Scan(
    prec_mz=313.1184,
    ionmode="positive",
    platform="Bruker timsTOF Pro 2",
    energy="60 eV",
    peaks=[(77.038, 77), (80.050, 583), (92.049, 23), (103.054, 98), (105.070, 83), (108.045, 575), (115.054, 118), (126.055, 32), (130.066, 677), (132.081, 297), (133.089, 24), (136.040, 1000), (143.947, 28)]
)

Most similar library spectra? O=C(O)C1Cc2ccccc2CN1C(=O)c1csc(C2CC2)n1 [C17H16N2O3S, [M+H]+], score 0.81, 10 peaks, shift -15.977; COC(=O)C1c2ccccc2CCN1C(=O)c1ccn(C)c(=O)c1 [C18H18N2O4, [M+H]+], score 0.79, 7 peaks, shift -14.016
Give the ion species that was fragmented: [M+H]+
Monoisotopic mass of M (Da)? 312.1110
Which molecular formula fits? C17H16N2O4
Top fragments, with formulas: 136.040 C7H6NO2+; 130.066 C9H8N+; 80.050 C5H6N+
Contained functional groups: carboxylic acid; amide; benzene ring; pyridine
Report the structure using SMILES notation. Cc1ccc(C(=O)N2Cc3ccccc3CC2C(=O)O)c(=O)[nH]1
